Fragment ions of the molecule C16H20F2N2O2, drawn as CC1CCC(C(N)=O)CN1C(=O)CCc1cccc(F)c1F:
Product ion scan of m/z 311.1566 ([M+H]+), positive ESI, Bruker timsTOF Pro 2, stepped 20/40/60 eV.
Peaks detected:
98.097 (100, C6H12N+), 101.039 (21, C8H5+), 126.092 (97, C7H12NO+), 141.051 (56, C8H7F2+), 143.118 (68, C7H15N2O+), 266.135 (38, C15H18F2NO+), 294.130 (65, C16H18F2NO2+), 311.157 (46, C16H21F2N2O2+)
